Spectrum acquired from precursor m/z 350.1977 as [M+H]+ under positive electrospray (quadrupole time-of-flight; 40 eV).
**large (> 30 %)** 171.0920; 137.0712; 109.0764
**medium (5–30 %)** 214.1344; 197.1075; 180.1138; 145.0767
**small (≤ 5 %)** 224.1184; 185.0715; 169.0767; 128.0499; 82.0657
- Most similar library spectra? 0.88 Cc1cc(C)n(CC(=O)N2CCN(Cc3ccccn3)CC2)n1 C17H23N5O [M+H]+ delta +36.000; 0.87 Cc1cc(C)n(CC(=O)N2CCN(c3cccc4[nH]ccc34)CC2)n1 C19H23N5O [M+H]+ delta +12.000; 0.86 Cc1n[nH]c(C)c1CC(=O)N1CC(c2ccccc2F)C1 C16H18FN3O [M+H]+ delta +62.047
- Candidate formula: C20H23N5O
- Ion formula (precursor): C20H24N5O+
- Any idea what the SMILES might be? c1c(C)nn(CC(=O)N2CCN(c3ccc4ccccc4n3)CC2)c1C
